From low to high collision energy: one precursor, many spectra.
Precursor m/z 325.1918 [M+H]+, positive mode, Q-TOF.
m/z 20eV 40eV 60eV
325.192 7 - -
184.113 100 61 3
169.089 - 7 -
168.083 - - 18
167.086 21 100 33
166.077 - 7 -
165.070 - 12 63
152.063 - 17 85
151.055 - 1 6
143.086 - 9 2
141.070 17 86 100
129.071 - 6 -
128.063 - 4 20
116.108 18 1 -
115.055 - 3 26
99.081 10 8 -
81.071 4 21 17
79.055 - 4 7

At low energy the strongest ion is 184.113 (C13H14N+), but at high energy 141.070 (C11H9+) outgrows it.
Fragments	184.113 C13H14N+; 168.083 C12H10N+; 167.086 C13H11+; 165.070 C13H9+; 152.063 C12H8+; 141.070 C11H9+; 128.063 C10H8+; 116.108 C6H14NO+
Formula	C20H24N2O2
Smiles	O=C(NC1CCCOCC1)NC1CC1c1ccc2ccccc2c1
Name	3-[(1R,2S)-2-(naphthalen-2-yl)cyclopropyl]-1-(oxepan-4-yl)urea
